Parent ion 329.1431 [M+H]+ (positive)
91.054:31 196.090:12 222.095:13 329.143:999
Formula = C17H20N4OS
Groups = lactam; thioether; benzene ring; piperazine; pyrimidine
Smiles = CSc1nc(C)cc(N2CCN(Cc3ccccc3)C(=O)C2)n1
Instrument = Orbitrap ID-X
Collision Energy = NCE 20
